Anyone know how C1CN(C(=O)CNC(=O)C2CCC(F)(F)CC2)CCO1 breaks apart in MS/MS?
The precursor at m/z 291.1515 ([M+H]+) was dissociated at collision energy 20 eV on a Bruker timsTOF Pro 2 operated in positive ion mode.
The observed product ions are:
88.076 (100), 204.083 (35), 176.088 (17), 145.097 (8), 99.061 (6), 119.067 (6), 273.142 (6), 147.062 (6), 291.153 (5), 184.078 (5), 271.145 (5), 156.082 (3), 70.065 (2), 148.094 (2)
